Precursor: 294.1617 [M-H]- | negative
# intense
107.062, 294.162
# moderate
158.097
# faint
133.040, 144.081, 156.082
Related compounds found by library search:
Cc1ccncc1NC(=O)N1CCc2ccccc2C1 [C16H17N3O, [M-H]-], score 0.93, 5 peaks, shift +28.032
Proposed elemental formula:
C18H21N3O
Functional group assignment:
urea; benzene ring; pyridine
Candidate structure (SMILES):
Cc1cc(C)c2c(c1)CCN(C(=O)Nc1ccnc(C)c1)C2
MS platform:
Bruker timsTOF Pro 2
Collision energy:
stepped 20/40/60 eV
Collision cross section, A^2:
181.9
